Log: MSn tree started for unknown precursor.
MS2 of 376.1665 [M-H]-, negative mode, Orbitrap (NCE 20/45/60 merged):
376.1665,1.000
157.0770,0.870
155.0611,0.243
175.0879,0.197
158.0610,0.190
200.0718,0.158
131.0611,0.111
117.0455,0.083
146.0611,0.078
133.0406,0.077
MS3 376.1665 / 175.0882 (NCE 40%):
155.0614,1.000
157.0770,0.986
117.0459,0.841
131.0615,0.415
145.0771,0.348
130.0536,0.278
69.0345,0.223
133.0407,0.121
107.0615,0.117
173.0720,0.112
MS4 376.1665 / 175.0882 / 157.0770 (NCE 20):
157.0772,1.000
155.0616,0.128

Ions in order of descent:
C22H22N3O3-, minus C12H11NO2 gives C10H11N2O-, minus H2O gives C10H9N2-
Question: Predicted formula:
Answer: C22H23N3O3
Question: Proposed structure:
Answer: O=C1Cc2cc(CCCC(=O)Nc3ccccc3N3CCCC3=O)ccc2N1
